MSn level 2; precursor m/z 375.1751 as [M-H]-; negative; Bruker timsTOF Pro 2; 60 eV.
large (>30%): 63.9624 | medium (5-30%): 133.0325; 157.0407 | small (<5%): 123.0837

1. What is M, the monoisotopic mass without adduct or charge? 376.1821
2. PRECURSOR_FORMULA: C20H27N2O3S-
3. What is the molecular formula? C20H28N2O3S
4. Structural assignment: CC(C)Cn1ccc2cc(NC(=O)CCS(=O)(=O)C3CCCC3)ccc21
